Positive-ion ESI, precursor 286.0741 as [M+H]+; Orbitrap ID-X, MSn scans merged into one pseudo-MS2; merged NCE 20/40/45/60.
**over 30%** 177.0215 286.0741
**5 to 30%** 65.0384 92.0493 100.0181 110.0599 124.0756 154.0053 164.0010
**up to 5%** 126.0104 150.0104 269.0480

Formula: C15H12ClN3O
Smiles: Clc1ccc2c(=O)n(-c3ccc(C)cn3)c(C)nc2c1
